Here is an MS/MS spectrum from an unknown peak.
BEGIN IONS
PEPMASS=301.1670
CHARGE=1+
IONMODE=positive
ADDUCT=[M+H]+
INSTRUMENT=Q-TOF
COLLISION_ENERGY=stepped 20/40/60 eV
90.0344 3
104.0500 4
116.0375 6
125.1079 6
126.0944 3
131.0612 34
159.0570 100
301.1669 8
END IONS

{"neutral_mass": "300.1586", "formula": "C16H20N4O2", "rdbe": "9", "groups": "amide; lactam; benzene ring; imidazole", "smiles": "CC(CN1CCCC1=O)NC(=O)c1ccc2c(c1)ncn2C"}
